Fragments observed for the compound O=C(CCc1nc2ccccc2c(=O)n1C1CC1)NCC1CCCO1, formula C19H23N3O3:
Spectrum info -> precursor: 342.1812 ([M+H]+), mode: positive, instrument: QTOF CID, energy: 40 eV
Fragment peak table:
170.0967		0.04
173.0714		0.12 "C10H9N2O+"
198.0913		0.03 "C13H12NO+"
201.0662		0.53 "C11H9N2O2+"
213.1025		0.16 "C13H13N2O+"
241.0977		1.00 "C14H13N2O2+"
CCS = 186.8
